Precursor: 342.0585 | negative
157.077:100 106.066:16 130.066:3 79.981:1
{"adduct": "[M-H]-", "candidate_formulas": "C13H17N3O4S2 (-0.8 ppm), C12H22ClNO4S2 (-6.1 ppm), C24H9NO2 (+7.1 ppm); 96 CHNOPSFCl formulas within 10 ppm", "formula": "C13H17N3O4S2", "smiles": "Cc1cccc(-n2ccnc2S(=O)(=O)CCCS(N)(=O)=O)c1", "instrument": "Bruker timsTOF Pro 2", "collision_energy": "40 eV", "ccs": "180.8"}
